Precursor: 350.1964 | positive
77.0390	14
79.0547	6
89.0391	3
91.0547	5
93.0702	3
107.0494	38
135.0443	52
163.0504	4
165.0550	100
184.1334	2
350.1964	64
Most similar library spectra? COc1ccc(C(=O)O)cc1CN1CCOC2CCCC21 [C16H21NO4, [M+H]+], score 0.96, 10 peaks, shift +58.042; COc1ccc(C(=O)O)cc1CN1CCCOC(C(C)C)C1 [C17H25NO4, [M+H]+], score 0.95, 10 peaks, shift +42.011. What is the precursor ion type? [M+H]+. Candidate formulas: C19H27NO5 (+0.6 ppm), C12H25ClFN9 (-4.1 ppm), C15H28F5NS (+8.2 ppm), C13H25F2N7S (+8.9 ppm); 31 CHNOPSFCl formulas within 10 ppm. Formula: C19H27NO5. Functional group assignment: carboxylic acid, methoxy, tertiary amine, benzene ring, morpholine. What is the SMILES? COc1ccc(C(=O)O)cc1CN1CCOCC1CC1CCOCC1. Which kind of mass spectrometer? Bruker timsTOF Pro 2. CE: 20/40/60 eV combined. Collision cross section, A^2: 185.3.
